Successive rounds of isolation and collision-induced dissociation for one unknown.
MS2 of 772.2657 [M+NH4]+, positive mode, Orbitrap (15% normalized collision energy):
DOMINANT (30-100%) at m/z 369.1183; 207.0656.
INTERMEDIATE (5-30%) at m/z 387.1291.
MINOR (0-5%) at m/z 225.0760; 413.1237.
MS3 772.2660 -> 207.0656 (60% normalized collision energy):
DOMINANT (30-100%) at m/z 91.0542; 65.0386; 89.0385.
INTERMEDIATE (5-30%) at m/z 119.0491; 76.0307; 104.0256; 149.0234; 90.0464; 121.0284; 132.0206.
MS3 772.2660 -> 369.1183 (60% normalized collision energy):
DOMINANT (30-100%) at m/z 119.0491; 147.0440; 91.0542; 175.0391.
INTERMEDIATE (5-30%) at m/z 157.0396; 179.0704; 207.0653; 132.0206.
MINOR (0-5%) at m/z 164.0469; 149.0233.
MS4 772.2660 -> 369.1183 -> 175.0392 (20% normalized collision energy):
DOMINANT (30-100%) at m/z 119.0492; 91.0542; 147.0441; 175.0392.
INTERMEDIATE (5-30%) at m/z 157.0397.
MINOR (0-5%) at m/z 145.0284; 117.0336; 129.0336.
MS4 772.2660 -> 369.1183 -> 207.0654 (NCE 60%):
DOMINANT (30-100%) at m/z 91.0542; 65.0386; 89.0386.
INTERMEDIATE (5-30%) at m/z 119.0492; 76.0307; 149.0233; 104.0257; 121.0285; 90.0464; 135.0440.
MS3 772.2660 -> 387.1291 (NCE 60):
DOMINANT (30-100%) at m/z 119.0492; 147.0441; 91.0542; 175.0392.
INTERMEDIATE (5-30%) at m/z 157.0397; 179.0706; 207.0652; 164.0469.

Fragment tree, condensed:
C34H46NO19+ -(C23H35NO15)-> C11H11O4+
C34H46NO19+ -(C17H25NO10)-> C17H21O9+ -(C7H14O6)-> C10H7O3+
C34H46NO19+ -(C17H25NO10)-> C17H21O9+ -(C6H10O5)-> C11H11O4+
C34H46NO19+ -(C17H23NO9)-> C17H23O10+
FORMULA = C34H42O19
SMILES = COc1cc(C=CC(=O)OCC2OC(OC3(CO)OC(CO)C(O)C3OC(=O)C=Cc3cc(OC)c(O)c(OC)c3)C(O)C(O)C2O)cc(OC)c1O
NAME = 3',6-Disinapoylsucrose
REPORTED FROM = Polygala tenuifolia, Raphanus sativus, Polygala sibirica, among others
